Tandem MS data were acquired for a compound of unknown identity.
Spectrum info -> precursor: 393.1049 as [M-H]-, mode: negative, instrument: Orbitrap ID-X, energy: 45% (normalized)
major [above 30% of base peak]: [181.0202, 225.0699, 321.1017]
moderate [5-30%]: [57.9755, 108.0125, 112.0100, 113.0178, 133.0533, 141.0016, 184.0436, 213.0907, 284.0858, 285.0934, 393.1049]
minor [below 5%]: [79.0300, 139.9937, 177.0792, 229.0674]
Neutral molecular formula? C17H22N4O3S2. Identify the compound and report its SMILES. Cc1cnc(NC(=O)c2cc(S(=O)(=O)N(C)C)ccc2N2CCCC2)s1.
